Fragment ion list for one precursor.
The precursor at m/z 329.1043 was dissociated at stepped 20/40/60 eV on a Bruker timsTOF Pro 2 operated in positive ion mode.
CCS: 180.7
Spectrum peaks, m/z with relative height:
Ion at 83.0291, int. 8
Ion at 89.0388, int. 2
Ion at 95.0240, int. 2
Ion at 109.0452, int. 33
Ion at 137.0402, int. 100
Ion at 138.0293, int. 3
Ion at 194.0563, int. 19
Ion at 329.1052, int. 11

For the [M+H]+ case the neutral comes to 329.1043 - 1.0073 = 328.0970 Da.
67 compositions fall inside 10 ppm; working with C16H13FN4O3 (-0.4 ppm; RDBE 12).
Proposed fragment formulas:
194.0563 C8H8N3O3+, loss of C8H6FN
138.0293 C5H4N3O2+, loss of C11H10FNO
137.0402 C8H6FO+, loss of C8H8N4O2
109.0452 C7H6F+, loss of C9H8N4O3; fluorobenzyl
The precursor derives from 1-[1-(2-fluoro-3-methylbenzoyl)azetidin-3-yl]-2,4-dioxo-1,2,3,4-tetrahydropyrimidine-5-carbonitrile (C16H13FN4O3), SMILES Cc1cccc(C(=O)N2CC(n3cc(C#N)c(=O)[nH]c3=O)C2)c1F.
